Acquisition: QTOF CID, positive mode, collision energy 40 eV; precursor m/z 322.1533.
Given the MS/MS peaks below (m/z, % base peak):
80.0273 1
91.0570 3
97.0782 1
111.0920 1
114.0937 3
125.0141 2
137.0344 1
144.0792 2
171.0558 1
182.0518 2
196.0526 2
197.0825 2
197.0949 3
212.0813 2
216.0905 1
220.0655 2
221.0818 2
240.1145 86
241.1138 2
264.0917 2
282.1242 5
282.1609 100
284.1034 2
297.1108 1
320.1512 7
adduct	[M+Na]+
formula	C17H21N3O2
smiles	Cc1cc(C(=O)N2CCCc3cccc(O)c32)nn1C(C)C
name	1-[5-methyl-1-(propan-2-yl)-1H-pyrazole-3-carbonyl]-1,2,3,4-tetrahydroquinolin-8-ol
